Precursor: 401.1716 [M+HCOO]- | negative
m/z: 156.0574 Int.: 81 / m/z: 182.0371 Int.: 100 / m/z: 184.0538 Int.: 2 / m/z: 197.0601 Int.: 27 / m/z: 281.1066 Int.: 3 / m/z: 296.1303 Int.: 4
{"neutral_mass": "356.1736", "formula": "C20H24N2O4", "precursor_ion": "C21H25N2O6-", "smiles": "COc1ccc2cccc(CC(=O)N3CCCC(O)(CC(N)=O)C3)c2c1", "instrument": "Bruker timsTOF Pro 2", "collision_energy": "60 eV", "ccs": "192.4"}
